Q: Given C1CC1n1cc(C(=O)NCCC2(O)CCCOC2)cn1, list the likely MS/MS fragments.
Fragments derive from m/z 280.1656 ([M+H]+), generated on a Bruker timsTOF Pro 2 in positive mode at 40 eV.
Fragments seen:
{"ms2": [[82.0659, 6], [95.0248, 12], [110.0969, 2], [135.0559, 100]]}
CCS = 168.9
